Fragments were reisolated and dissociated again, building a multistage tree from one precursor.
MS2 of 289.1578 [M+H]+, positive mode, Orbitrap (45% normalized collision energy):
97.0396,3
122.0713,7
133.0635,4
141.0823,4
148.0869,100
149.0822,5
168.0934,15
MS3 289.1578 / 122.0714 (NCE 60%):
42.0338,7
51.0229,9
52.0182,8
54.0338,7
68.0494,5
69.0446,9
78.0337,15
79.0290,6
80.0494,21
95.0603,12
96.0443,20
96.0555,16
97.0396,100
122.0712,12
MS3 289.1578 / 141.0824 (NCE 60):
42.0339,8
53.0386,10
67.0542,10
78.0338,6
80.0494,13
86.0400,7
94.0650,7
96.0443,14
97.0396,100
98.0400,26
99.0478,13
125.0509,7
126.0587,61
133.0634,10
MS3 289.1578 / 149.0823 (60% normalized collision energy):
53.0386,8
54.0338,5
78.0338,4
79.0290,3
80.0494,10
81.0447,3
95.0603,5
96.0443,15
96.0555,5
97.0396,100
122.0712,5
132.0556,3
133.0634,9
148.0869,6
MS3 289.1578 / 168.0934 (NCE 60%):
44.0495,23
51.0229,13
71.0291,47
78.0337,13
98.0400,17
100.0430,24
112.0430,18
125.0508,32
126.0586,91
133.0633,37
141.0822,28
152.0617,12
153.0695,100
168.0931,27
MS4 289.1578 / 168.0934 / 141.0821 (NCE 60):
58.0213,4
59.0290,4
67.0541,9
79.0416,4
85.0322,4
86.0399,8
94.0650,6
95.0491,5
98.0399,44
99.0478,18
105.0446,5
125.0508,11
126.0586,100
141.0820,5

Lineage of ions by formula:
C14H18FN6+, minus C8H10FN3 gives C6H8N3+
C14H18FN6+, minus C7H9FN2 gives C7H9N4+
C14H18FN6+, minus C6H7N3 gives C8H11FN3+, minus CHN gives C7H10FN2+
FORMULA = C14H17FN6
SMILES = CCc1ncnc(N2CCN(c3ncccn3)CC2)c1F
